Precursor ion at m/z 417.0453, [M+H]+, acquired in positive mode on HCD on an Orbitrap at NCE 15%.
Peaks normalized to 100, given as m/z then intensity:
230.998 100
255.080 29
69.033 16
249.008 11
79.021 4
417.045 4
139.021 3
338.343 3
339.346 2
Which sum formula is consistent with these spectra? C17H18Cl2N2O4S
Suggested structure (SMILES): Cc1ccc(S(=O)(=O)NNC(=O)CCCOc2ccc(Cl)cc2Cl)cc1
